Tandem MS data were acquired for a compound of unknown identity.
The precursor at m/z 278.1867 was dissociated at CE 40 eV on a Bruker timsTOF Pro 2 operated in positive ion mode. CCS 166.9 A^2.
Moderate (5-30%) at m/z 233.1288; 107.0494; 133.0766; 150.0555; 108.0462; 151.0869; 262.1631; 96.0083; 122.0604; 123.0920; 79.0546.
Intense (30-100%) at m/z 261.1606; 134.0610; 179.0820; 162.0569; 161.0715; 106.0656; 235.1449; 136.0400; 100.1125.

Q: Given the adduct [M+H]+, what is the neutral mass? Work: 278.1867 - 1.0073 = 277.1794 Da.
We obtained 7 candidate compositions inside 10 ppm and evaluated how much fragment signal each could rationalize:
C8H23N9S -1.0 ppm, 55%
C15H23N3O2 +1.4 ppm, 88%
C12H24FN3O3 -2.7 ppm, 36%
C10H24ClN7 +4.5 ppm, 65%
C8H20FN9O +7.0 ppm, 20%
The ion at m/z 96.0083 discriminates the candidates: C15H23N3O2 gives C4H2NO2+, while C10H24ClN7 offers no subformula.
On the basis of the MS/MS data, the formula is C15H23N3O2 (+1.4 ppm; 6 rings and double bonds).
Fragment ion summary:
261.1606 C15H21N2O2+, loss of ammonia (H3N)
235.1449 C13H19N2O2+, loss of C2H5N
179.0820 C9H11N2O2+, loss of C6H13N
162.0569 C9H8NO2+, loss of C6H16N2
161.0715 C9H9N2O+, loss of C6H15NO
136.0400 C7H6NO2+, loss of C8H18N2
134.0610 C8H8NO+, loss of C7H16N2O
106.0656 C7H8N+, loss of C8H16N2O2
100.1125 C6H14N+, loss of C9H10N2O2
Substructures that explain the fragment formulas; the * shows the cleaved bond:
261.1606 *CCC(CC*)c1ocnc1C(=O)N1CCC(C)(C)C1
179.0820 *C(=O)c1ncoc1C1CCNCC1
100.1125 *N1CCC(C)(C)C1
Spectrum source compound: CC1(C)CCN(C(=O)c2ncoc2C2CCNCC2)C1, C15H23N3O2.
